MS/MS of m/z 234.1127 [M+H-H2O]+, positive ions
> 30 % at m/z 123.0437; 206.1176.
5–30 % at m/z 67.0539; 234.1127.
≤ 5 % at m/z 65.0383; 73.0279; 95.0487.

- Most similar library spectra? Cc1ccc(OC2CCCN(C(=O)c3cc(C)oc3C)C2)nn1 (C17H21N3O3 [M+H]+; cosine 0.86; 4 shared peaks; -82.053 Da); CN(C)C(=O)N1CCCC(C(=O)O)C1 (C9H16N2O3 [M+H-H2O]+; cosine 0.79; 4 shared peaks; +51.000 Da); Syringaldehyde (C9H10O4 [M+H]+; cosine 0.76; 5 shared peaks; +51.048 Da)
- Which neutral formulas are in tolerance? C13H17NO4 (+0.9 ppm), C11H19F2NOS (+1.8 ppm), C8H18ClN5O2 (+4.3 ppm), C14H13N5 (-4.4 ppm); 5 CHNOPSFCl formulas within 5 ppm
- So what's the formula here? C13H17NO4
- Exercise: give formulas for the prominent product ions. 206.1176 C12H16NO2+; 123.0437 C7H7O2+; 67.0539 C5H7+; 65.0383 C5H5+
- Rings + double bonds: 6
- Which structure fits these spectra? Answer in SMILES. c1c(C)oc(C(=O)N2CCCCC2C(=O)O)c1C
- MS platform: Orbitrap ID-X
- CE: merged NCE 15/20/60
